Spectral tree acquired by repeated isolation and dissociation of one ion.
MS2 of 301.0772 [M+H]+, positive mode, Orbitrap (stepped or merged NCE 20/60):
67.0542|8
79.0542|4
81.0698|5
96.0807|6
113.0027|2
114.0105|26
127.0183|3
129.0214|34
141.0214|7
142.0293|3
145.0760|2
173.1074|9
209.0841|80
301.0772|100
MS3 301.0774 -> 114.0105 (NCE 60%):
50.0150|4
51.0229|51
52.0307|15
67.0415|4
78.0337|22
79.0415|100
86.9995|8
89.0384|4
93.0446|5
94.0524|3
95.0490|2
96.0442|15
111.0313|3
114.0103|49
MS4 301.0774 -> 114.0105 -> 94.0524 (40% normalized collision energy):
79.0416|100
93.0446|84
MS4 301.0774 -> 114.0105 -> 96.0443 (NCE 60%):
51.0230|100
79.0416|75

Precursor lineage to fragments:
C13H18ClN2O2S+ -(C8H13NO2S)-> C5H5ClN+
Formula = C13H17ClN2O2S
Smiles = O=S1(=O)CCC2(CCCN(c3ccncc3Cl)C2)C1
Name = 7-(3-chloropyridin-4-yl)-2lambda6-thia-7-azaspiro[4.5]decane-2,2-dione
